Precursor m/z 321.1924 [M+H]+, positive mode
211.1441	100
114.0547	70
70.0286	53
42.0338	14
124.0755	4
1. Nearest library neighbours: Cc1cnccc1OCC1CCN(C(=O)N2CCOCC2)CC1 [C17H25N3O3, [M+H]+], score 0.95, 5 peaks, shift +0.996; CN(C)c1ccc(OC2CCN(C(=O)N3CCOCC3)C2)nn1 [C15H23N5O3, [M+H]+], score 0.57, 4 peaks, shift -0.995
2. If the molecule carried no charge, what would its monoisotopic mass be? 320.1848
3. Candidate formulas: C16H24N4O3 (+0.9 ppm), C16H32O2S2 (+2.3 ppm), C10H25N8O2P (+4.1 ppm), C11H24F4N4O2 (+4.9 ppm); 10 CHNOPSFCl formulas within 5 ppm
4. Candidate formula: C16H24N4O3
5. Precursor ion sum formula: C16H25N4O3+
6. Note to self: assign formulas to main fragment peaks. 211.1441 C11H19N2O2+, 114.0547 C5H8NO2+, 70.0286 C3H4NO+
7. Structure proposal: Cc1cnc(OCC2CCCN(C(=O)N3CCOCC3)C2)nc1
8. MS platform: Orbitrap ID-X, MSn scans merged into one pseudo-MS2
9. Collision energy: NCE 15/20/40/60 merged
